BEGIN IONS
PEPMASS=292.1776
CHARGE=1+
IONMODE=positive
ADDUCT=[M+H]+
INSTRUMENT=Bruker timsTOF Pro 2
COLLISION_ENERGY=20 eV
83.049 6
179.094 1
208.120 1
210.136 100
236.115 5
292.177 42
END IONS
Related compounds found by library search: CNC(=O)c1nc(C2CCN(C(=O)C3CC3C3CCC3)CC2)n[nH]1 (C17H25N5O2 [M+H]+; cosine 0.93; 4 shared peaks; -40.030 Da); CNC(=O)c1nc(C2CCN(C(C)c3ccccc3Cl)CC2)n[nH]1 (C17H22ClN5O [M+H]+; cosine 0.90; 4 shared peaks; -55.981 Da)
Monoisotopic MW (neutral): 291.1695
Formulas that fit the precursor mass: C14H21N5O2 (+2.7 ppm), C9H21F4N5O (+7.2 ppm), C9H19F2N9 (-9.7 ppm); 10 CHNOPSFCl formulas within 10 ppm
Molecular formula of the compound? C14H21N5O2
Which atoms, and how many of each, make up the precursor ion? C14H22N5O2+
Which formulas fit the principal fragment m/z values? 236.115 C10H14N5O2+, 210.136 C9H16N5O+, 83.049 C5H7O+
Which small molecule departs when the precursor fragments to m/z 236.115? C4H8
Top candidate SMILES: CNC(=O)c1nc(C2CCN(C(=O)C3CC3C)CC2)n[nH]1
